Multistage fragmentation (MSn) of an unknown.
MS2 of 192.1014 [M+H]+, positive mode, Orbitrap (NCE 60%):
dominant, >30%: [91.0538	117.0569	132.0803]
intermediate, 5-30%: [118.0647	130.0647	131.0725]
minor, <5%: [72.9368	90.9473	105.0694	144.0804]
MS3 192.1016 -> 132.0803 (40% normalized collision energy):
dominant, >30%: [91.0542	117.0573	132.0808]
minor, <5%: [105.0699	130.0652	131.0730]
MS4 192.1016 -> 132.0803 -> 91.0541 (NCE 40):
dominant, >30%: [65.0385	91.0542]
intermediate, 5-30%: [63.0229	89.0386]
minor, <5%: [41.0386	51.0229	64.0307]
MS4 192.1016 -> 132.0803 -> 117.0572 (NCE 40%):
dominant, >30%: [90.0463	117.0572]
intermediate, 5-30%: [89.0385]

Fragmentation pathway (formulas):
C11H14NO2+ -(C2H4O2)-> C9H10N+ -(C2H3N)-> C7H7+
C11H14NO2+ -(C2H4O2)-> C9H10N+ -(CH3)-> C8H7N+
Assigned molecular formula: C11H13NO2. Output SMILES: c1cccc2c1N(C)CC2CC(=O)O.
